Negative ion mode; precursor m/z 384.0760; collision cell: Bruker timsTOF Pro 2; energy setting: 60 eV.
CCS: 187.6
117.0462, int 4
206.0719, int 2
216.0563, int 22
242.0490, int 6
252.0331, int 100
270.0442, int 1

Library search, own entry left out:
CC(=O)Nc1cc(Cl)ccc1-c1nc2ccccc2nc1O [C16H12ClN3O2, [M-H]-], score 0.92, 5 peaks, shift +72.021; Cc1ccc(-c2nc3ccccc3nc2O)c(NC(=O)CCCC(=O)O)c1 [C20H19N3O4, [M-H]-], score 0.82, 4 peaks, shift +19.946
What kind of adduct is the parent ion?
[M-H]-
What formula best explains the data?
C19H16ClN3O4
Degree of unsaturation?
13
Resolved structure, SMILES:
O=C(O)CCCC(=O)Nc1cc(Cl)ccc1-c1nc2ccccc2nc1O
